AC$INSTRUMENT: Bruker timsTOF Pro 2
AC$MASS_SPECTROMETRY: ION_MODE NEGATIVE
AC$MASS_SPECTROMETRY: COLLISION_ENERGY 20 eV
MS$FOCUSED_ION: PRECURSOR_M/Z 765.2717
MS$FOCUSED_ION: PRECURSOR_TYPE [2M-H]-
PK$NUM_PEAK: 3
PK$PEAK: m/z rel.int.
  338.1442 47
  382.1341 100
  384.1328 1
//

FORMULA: C18H25NO6S
PRECURSOR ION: C36H49N2O12S2-
FRAGMENTS: 382.1341 C18H24NO6S-, 338.1442 C17H24NO4S-
SMILES: COc1ccc(S(=O)(=O)NC2C3CCCOC3C2(C)C)c(CC(=O)O)c1
